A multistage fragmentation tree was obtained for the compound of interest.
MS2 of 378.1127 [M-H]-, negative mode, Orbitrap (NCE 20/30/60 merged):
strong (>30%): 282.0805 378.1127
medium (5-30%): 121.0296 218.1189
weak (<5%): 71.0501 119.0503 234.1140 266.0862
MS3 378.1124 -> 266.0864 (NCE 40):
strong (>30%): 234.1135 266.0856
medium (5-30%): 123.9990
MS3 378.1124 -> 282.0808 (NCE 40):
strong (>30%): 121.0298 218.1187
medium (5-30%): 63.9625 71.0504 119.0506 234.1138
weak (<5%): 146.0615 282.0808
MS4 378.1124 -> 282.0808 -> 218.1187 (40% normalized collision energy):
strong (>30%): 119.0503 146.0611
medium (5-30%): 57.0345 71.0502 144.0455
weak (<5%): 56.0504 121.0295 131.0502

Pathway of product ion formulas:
C17H20N3O5S- -(C4H4N2O2)-> C13H16NO3S-
C17H20N3O5S- -(C4H4N2O)-> C13H16NO4S- -(O2S)-> C13H16NO2-
Formula	C17H21N3O5S
Smiles	Cc1cc(NS(=O)(=O)c2cccc(C(=O)N3CCOCC(C)C3)c2)no1
